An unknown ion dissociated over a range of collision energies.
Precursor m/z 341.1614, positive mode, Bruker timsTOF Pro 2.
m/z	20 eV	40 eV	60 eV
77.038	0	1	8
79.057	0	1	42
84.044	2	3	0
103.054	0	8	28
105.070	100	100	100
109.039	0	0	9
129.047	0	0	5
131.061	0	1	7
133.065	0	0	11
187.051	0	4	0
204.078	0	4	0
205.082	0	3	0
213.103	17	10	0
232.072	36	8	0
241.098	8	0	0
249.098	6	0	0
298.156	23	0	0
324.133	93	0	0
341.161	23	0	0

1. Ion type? [M+H]+
2. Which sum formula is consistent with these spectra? C18H20N4O3
3. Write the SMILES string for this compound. Cc1ccc(CN2C(=O)CCC2C(=O)Nc2c[nH]c(C(N)=O)c2)cc1
